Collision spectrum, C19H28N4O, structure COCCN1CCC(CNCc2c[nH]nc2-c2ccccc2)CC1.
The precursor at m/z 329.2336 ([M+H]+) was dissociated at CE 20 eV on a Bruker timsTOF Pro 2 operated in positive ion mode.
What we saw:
**STRONG, >30%** 329.234 [C19H29N4O+],173.166 [C9H21N2O+],157.077 [C10H9N2+],156.139 [C9H18NO+]
CCS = 174.7
